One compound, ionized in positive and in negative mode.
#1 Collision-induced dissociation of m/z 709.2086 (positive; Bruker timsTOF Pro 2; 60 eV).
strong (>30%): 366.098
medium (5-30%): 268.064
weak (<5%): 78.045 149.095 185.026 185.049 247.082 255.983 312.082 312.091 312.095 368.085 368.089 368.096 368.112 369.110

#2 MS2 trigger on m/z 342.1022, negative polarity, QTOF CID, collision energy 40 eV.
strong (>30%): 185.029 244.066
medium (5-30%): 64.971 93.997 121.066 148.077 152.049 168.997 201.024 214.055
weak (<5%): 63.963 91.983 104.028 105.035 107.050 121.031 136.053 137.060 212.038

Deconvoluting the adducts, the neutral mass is 343.1097 from 709.2086 as [2M+Na]+, 343.1095 from 342.1022 as [M-H]-.
Proposed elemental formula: C15H21NO6S
MS2 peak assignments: from the [2M+Na]+ precursor, 366.098 C15H21NNaO6S+, 268.064 C12H14NO4S+
Proposed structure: COCc1ccc(OC)c(S(=O)(=O)N(C)C2CC(C(=O)O)C2)c1
